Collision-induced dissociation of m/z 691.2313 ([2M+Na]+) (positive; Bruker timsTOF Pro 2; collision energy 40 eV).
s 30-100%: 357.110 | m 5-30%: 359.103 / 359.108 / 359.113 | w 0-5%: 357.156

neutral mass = 334.1197
formula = C16H19ClN4O2
